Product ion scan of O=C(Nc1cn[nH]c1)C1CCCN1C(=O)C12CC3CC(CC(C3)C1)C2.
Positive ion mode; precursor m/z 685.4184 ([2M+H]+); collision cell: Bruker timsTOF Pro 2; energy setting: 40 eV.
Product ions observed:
strong (>30%): 260.1649 [C16H22NO2+]
medium (5-30%): 232.1699 [C15H22NO+] 343.2136 [C19H27N4O2+] 135.1172 [C10H15+]
weak (<5%): 163.1119 [C11H15O+]
